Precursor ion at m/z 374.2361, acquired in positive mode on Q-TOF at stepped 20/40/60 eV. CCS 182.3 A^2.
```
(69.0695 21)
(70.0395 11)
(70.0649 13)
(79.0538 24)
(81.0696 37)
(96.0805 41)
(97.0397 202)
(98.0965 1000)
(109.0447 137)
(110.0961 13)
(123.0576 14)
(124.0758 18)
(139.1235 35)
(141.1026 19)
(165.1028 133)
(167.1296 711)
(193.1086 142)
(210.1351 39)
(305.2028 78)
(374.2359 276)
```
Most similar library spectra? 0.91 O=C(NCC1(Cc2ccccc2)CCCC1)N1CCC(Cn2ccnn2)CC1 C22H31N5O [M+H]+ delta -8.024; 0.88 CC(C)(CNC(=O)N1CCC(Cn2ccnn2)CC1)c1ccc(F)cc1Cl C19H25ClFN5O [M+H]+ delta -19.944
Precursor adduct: [M+H]+
Best-fit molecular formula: C20H28FN5O
Are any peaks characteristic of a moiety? 109.0447 = fluorobenzyl
Assigned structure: CC(C)C(Cc1ccc(F)cc1)NC(=O)N1CCC(Cn2ccnn2)CC1
